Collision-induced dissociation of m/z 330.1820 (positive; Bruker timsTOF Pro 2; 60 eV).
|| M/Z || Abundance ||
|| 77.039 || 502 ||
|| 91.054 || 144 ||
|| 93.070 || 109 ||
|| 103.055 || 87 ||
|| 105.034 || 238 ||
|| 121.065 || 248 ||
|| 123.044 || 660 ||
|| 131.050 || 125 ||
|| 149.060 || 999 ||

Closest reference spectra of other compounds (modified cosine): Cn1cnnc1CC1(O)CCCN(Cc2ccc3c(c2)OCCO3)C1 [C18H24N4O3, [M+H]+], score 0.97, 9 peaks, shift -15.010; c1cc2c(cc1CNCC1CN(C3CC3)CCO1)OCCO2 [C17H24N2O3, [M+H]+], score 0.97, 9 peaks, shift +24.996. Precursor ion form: [M+H]+. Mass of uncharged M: 329.1739. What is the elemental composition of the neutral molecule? C18H23N3O3. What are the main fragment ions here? 149.060 C9H9O2+; 123.044 C7H7O2+; 121.065 C8H9O+; 105.034 C7H5O+; 77.039 C6H5+. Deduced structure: Cc1cnn(CC2CN(Cc3ccc4c(c3)OCCO4)CCO2)c1.
